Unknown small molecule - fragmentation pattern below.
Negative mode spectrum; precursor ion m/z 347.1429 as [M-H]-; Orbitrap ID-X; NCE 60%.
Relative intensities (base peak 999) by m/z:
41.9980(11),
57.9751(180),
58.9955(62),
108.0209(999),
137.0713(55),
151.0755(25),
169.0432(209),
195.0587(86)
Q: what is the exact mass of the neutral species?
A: 348.1508
Q: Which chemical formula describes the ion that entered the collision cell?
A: C18H23N2O3S-
Q: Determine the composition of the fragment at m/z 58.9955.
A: C2H3S-
Q: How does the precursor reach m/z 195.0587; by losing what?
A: C9H12O2
Q: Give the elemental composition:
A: C18H24N2O3S
Q: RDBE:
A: 8
Q: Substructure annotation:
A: thioether; benzene ring; pyrimidine
Q: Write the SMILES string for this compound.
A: CCc1c(C)[nH]c(SCCOc2ccc(OC(C)C)cc2)nc1=O
